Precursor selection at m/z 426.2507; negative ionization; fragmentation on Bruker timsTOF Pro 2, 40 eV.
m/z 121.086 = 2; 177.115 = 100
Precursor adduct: [M+HCOO]-. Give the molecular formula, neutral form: C22H31N5O. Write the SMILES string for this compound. CC(C)C(CNC(=O)N1CCC(Nc2cccnn2)CC1)Cc1ccccc1.
